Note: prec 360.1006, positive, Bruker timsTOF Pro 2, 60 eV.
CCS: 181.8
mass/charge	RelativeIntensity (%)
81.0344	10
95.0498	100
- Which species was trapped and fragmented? [M+H]+
- Formula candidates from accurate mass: C15H19F2N3OS2 (-1.2 ppm), C19H18ClNO4 (+2.5 ppm), C13H20ClF2NO6 (-3.9 ppm), C20H19ClFNS (+6.3 ppm), C16H20Cl2FN3O (-9.5 ppm); 108 CHNOPSFCl formulas within 10 ppm
- So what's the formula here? C19H18ClNO4
- MS2 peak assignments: 95.0498 C6H7O+; 81.0344 C5H5O+
- Best-matching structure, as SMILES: c1(CN(Cc2ccco2)C(=O)COc2ccccc2Cl)ccc(C)o1
